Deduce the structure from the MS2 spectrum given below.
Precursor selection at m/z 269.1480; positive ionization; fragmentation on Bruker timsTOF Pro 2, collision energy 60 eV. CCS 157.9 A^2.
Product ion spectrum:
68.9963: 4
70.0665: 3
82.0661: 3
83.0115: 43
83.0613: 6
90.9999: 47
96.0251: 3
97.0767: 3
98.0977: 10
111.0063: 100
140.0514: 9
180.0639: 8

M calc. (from [M+H]+): 269.1480 - 1.0073 = 268.1407 Da
Against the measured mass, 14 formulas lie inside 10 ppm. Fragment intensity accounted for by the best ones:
C11H19F3N2O2 +3.2 ppm, 98%
C9H16N8O2 +4.1 ppm, 75%
C11H22F2N2OS -5.1 ppm, 77%
Unlike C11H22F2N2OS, C11H19F3N2O2 can explain m/z 83.0115, namely as C2H2F3+.
Note: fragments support C11H19F3N2O2 best. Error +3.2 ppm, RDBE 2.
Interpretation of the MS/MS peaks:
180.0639 C7H9F3NO+, loss of C4H11NO
111.0063 C3H2F3O+, loss of C8H18N2O
98.0977 C6H12N+, loss of C5H8F3NO2
90.9999 C3HF2O+, loss of C8H19FN2O
83.0613 C4H7N2+, loss of C7H13F3O2
83.0115 C2H2F3+, loss of C9H18N2O2
82.0661 C5H8N+, loss of C6H12F3NO2
70.0665 C4H8N+, loss of C7H12F3NO2
Interpreted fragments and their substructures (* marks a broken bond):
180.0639 *CCN(CC*)C(=O)CC(F)(F)F
111.0063 *C(=O)CC(F)(F)F
83.0613 *N1CCN(*)CC1
83.0115 *CC(F)(F)F
Our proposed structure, CC(C)(O)CN1CCN(C(=O)CC(F)(F)F)CC1, matches the formula C11H19F3N2O2.
